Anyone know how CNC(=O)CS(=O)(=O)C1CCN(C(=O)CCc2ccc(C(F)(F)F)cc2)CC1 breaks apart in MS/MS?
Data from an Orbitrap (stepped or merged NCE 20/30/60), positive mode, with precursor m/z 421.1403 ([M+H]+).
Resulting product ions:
55.054 157 C4H7+
56.049 237 C3H6N+
67.054 29 C5H7+
74.060 47 C3H8NO+
82.065 31 C5H8N+
84.081 999 C5H10N+
133.045 85 C9H6F+
153.051 190 C9H7F2+
173.057 212 C9H8F3+
190.053 31 C7H12NO3S+
221.096 773 C8H17N2O3S+
264.120 343 C15H16F2NO+
284.126 128 C15H17F3NO+
361.121 50 C18H21N2O4S+
381.128 170 C18H22FN2O4S+
401.134 308 C18H23F2N2O4S+
421.140 477 C18H24F3N2O4S+
